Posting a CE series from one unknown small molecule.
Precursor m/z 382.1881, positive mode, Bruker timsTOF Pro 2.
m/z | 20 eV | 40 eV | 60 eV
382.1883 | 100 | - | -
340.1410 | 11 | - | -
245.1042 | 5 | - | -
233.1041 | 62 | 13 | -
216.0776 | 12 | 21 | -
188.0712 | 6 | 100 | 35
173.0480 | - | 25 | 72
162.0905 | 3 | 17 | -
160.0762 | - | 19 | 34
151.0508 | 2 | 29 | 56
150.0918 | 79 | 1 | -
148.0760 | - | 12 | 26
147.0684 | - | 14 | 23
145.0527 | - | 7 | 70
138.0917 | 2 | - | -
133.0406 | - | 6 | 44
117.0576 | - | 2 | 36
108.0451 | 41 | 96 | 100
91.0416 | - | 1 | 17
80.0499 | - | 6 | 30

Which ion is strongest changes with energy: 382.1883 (C20H24N5O3+) at the low end, 108.0451 (C6H6NO+) at the high end.
What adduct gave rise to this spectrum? [M+H]+
Molecular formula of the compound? C20H23N5O3
Top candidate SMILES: O(C)c1ccc(-n2nnc(C(=O)NCc3ccc(OCCC)nc3)c2C)cc1
What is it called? 1-(4-methoxyphenyl)-5-methyl-N-[(6-propoxypyridin-3-yl)methyl]-1H-1,2,3-triazole-4-carboxamide
